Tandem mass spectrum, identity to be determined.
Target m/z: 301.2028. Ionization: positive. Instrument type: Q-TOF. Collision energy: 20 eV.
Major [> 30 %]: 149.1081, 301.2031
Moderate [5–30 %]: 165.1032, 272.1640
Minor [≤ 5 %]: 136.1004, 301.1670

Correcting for [M+H]+, the parent compound comes out at 301.2028 - 1.0073 = 300.1955 Da.
Accurate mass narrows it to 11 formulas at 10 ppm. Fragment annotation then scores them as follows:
C17H24N4O +1.7 ppm, 100%
C14H25FN4O2 -2.1 ppm, 92%
C15H29N2O2P -3.8 ppm, 92%
Taking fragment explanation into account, C17H24N4O ranks highest (+1.7 ppm; RDBE 8).
Going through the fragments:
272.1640 C15H20N4O+, loss of C2H5
165.1032 C9H13N2O+, loss of C8H12N2
149.1081 C9H13N2+, loss of C8H12N2O
136.1004 C8H12N2+, loss of C9H13N2O
Final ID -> CCN(Cc1ccncc1)CC1CCOC1c1nccn1C | C17H24N4O
